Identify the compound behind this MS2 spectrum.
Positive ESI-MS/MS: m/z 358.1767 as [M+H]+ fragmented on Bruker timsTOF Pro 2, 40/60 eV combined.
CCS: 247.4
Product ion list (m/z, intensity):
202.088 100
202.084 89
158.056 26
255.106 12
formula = C19H23N3O4
smiles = C1CN(C(C)=O)CCN1C(=O)C(C)n1ccc2ccc(OC)cc2c1=O
name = 2-[1-(4-acetylpiperazin-1-yl)-1-oxopropan-2-yl]-7-methoxy-1,2-dihydroisoquinolin-1-one
